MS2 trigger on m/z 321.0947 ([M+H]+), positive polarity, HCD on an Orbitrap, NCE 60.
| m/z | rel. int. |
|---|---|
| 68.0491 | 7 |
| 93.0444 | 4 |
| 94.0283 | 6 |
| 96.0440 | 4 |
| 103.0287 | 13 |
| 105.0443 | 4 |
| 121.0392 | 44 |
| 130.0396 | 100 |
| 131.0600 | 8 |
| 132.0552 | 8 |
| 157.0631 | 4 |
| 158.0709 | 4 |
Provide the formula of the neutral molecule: C15H11F3N4O
What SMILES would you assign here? N#Cc1ncccc1N1CC(Oc2ccnc(C(F)(F)F)c2)C1
